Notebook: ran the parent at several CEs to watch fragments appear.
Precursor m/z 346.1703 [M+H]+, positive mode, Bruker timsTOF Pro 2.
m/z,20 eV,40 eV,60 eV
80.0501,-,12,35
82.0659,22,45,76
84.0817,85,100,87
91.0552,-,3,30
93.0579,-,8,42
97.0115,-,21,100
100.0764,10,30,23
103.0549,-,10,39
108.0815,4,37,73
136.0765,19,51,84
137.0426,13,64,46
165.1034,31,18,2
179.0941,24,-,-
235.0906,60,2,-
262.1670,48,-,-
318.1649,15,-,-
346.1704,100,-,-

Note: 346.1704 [C17H24N5OS+] is the top peak at low CE, replaced by 97.0115 [C5H5S+] once the energy is high.
1. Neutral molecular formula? C17H23N5OS
2. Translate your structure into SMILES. n1nn(C2CCNCC2)c(C)c1C(=O)N1CCCC1c1cccs1
3. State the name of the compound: 4-{5-methyl-4-[2-(thiophen-2-yl)pyrrolidine-1-carbonyl]-1H-1,2,3-triazol-1-yl}piperidine
